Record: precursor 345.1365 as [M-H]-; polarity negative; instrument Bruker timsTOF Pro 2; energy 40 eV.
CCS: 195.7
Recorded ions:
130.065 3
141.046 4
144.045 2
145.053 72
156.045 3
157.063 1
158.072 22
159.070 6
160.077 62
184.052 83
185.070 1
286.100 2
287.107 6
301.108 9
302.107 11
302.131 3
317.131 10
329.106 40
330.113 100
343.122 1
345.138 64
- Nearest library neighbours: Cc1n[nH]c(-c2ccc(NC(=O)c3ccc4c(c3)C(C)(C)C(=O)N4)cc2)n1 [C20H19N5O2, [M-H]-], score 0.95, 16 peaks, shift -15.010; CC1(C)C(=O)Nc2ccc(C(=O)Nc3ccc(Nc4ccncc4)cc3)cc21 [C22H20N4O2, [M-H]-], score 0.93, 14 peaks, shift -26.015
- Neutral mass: 346.1430
- Formulas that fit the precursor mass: C20H18N4O2 (+2.3 ppm), C16H26O6S (-3.6 ppm), C11H21F3N4O5 (-7.6 ppm); 71 CHNOPSFCl formulas within 10 ppm
- Provide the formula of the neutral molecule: C20H18N4O2
- Exercise: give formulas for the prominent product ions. 330.113 C19H14N4O2-, 329.106 C19H13N4O2-, 184.052 C10H6N3O-, 160.077 C10H10NO-, 158.072 C9H8N3-
- Deduced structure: c1cc(-c2ccc(NC(=O)c3ccc4c(c3)C(C)(C)C(=O)N4)cc2)n[nH]1
